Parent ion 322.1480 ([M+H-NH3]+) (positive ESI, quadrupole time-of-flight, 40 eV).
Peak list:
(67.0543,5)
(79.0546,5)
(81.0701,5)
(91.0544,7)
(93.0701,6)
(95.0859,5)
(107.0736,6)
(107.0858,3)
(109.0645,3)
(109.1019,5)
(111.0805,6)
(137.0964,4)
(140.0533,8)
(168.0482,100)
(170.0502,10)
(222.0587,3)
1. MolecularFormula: C17H26N2O3S
2. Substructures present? amide; thiophene
3. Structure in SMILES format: CCc1sc(NC(=O)CCCC2CCOCC2)c(C(N)=O)c1C
